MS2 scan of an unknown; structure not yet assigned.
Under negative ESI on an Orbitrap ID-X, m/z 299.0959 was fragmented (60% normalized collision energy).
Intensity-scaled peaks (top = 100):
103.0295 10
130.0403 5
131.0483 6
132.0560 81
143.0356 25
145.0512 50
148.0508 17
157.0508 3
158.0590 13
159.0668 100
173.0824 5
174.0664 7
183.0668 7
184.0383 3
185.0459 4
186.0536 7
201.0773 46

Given [M-H]-, one obtains M = 299.0959 + 1.0073 = 300.1032 Da.
Of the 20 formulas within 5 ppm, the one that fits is C15H16N4OS (-4.4 ppm, RDBE 10).
The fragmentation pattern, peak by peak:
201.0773 C10H9N4O-, loss of C5H6S
186.0536 C9H6N4O-, loss of C6H9S
183.0668 C10H7N4-, loss of C5H8OS
174.0664 C9H8N3O-, loss of C6H7NS
159.0668 C8H7N4-, loss of C7H8OS
158.0590 C8H6N4-, loss of C7H9OS
145.0512 C7H5N4-, loss of C8H10OS
143.0356 C7H3N4-, loss of C8H12OS
132.0560 C7H6N3-, loss of C8H9NOS
Assign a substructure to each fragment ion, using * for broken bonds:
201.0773 *C(C)(O)CNc1ncnc2cnccc12
186.0536 *C(*)(O)CNc1ncnc2cnccc12
183.0668 *C(*)(C)CNc1ncnc2cnccc12
159.0668 *CNc1ncnc2cnccc12
Compound: CC(O)(CNc1ncnc2cnccc12)Cc1ccsc1; Formula: C15H16N4OS
